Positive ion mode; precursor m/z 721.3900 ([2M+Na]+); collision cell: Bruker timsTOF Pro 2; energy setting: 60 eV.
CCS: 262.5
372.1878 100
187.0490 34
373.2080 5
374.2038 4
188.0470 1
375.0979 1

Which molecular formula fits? C18H27N3O4
Elemental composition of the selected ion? C36H54N6NaO8+
Functional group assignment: methoxy, urea, pyridine, morpholine
Structure, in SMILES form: COc1ccc(C)nc1NC(=O)N1CCOCC1CC1CCOCC1
Exam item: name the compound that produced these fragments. N-(3-methoxy-6-methylpyridin-2-yl)-3-[(oxan-4-yl)methyl]morpholine-4-carboxamide
